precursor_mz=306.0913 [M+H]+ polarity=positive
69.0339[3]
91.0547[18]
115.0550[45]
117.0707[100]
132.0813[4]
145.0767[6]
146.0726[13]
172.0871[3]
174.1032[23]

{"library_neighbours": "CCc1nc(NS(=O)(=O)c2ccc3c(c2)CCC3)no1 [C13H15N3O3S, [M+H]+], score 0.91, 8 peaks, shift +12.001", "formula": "C14H15N3O3S", "fragments": "117.0707 C9H9+; 115.0550 C9H7+; 91.0547 C7H7+", "groups": "sulfonamide, benzene ring", "name": "N-(5-cyclopropyl-1,2,4-oxadiazol-3-yl)-2,3-dihydro-1H-indene-5-sulfonamide", "smiles": "C1CCc2ccc(S(=O)(=O)Nc3noc(C4CC4)n3)cc21", "instrument": "Bruker timsTOF Pro 2", "collision_energy": "40 eV", "ccs": "172.4"}
